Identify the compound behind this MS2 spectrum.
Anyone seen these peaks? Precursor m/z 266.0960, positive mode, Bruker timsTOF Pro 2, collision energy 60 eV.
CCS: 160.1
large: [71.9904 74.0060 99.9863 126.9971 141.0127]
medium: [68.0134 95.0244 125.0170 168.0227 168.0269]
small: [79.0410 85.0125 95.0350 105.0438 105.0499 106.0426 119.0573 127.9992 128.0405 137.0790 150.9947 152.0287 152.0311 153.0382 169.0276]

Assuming [M+H]+, subtracting the adduct gives 266.0960 - 1.0073 = 265.0887 Da for the neutral.
Within 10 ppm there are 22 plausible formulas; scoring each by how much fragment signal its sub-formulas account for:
C12H15N3O2S +0.9 ppm, 98%
C9H16FN3O3S -3.5 ppm, 93%
C7H16ClN7S +4.1 ppm, 91%
C9H13F2N3O4 +4.9 ppm, 57%
C10H20NO3PS -5.4 ppm, 69%
Fragments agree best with C12H15N3O2S, which has 7 rings plus double bonds and a +0.9 ppm error.
Proposed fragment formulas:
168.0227 C6H6N3OS+, loss of C6H10O
152.0287 C6H6N3S+, loss of C6H10O2
Q: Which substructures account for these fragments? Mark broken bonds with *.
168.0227 *n1cnc2snc(C)c2c1=O
Our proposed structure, Cc1nsc2ncn(CCOCC3CC3)c(=O)c12, matches the formula C12H15N3O2S.
